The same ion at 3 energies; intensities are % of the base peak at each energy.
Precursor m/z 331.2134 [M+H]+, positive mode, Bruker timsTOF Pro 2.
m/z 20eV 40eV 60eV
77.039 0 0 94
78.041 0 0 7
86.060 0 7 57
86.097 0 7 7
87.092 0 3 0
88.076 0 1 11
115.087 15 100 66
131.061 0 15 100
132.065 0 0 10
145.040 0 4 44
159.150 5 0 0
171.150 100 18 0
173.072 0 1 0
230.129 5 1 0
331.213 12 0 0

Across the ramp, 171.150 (C9H19N2O+) is the base peak at the low end and 131.061 (C8H7N2+) at the high end.
Assign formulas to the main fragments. 171.150 C9H19N2O+; 145.040 C8H5N2O+; 131.061 C8H7N2+; 115.087 C5H11N2O+; 88.076 C4H10NO+; 86.060 C4H8NO+; 77.039 C6H5+
Neutral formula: C18H26N4O2
Report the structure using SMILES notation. c1ccccc1-c1noc(CCN(CC)CC(=O)NC(C)(C)C)n1
Assigned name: N-tert-butyl-2-{ethyl[2-(3-phenyl-1,2,4-oxadiazol-5-yl)ethyl]amino}acetamide
